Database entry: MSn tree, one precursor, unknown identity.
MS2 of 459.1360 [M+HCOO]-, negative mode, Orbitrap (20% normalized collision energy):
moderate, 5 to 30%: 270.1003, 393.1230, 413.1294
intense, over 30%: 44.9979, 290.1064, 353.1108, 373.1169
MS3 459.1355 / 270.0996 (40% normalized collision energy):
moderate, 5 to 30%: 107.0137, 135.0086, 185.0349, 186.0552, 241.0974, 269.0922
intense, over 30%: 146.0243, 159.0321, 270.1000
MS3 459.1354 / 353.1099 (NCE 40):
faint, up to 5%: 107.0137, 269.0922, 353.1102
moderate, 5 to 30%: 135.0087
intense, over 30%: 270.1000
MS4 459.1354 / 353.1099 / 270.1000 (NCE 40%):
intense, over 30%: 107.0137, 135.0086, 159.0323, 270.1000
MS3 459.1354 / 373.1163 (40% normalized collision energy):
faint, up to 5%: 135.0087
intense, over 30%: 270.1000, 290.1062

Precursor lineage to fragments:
C18H21F6N2O5-, minus C3H6O4 gives C15H15F6N2O-, minus C2H2F3 gives C13H13F3N2O-
C18H21F6N2O5-, minus CH4F2O2 gives C17H17F4N2O3-
Question: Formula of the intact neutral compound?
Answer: C17H20F6N2O3
Question: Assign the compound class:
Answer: Benzene and substituted derivatives / Benzoic acids and derivatives
Question: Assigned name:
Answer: flecainide
Question: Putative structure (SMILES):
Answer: O=C(NCC1CCCCN1)c1cc(OCC(F)(F)F)ccc1OCC(F)(F)F
